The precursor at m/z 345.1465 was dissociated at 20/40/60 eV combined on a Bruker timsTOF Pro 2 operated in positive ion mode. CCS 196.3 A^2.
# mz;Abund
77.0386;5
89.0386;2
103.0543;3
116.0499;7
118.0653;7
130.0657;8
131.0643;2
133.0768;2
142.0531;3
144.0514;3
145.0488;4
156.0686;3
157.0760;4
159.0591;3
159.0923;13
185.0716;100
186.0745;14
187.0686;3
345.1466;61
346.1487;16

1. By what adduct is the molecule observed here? [M+H]+
2. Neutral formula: C19H16N6O
3. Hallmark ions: 77.0386 = phenyl
4. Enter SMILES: Cc1c(C(=O)Nc2cccc(-c3nnc[nH]3)c2)cnn1-c1ccccc1
